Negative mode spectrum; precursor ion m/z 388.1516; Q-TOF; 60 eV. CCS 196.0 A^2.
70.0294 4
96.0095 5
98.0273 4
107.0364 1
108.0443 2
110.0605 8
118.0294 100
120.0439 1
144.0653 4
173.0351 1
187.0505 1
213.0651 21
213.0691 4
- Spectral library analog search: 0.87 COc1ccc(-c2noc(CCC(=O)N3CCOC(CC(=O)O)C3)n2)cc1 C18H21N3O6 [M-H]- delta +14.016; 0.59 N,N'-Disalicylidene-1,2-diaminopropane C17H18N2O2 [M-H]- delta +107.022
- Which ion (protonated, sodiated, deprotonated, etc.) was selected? [M-H]-
- Give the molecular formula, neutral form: C19H23N3O6
- Propose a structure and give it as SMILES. CCOc1ccc(-c2noc(CCC(=O)N3CCOC(CC(=O)O)C3)n2)cc1
